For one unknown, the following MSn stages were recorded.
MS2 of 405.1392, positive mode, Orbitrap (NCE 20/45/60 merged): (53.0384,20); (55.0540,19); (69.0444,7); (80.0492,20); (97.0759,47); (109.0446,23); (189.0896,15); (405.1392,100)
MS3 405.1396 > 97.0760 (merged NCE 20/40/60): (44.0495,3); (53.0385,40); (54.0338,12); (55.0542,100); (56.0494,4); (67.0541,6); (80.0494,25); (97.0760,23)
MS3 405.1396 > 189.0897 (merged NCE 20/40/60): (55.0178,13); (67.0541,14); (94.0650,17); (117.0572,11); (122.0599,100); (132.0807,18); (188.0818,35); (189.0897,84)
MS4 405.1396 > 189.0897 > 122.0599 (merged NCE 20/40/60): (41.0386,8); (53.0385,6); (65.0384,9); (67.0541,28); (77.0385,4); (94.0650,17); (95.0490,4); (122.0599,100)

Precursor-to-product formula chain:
C19H22FN4O3S+ -(C14H13FN2O3S)-> C5H9N2+
C19H22FN4O3S+ -(C9H11FNO2S)-> C10H11N3O+
ADDUCT: [M+H]+
FORMULA: C19H21FN4O3S
SMILES: Cc1[nH]c(-c2nnc(C3CCC3)o2)c(C)c1S(=O)(=O)NCc1ccccc1F
NAME: 5-(5-CYCLOBUTYL-1,3,4-OXADIAZOL-2-YL)-N-[(2-FLUOROPHENYL)METHYL]-2,4-DIMETHYL-1H-PYRROLE-3-SULFONAMIDE
